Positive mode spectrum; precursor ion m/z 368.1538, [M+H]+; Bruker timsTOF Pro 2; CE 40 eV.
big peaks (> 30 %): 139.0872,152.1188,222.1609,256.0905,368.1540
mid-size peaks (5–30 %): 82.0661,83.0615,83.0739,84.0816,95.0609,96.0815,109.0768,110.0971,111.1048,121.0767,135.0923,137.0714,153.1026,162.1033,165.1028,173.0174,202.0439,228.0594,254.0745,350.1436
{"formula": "C18H23ClFN3O2", "fragments": "256.0905 C13H16ClFNO+, 111.1048 C7H13N+, 96.0815 C6H10N+", "diagnostic_ions": "84.0816 = tetrahydropyridinium (piperidine type)", "smiles": "OCCn1nccc1C1CCN(CCOc2ccc(Cl)c(F)c2)CC1"}
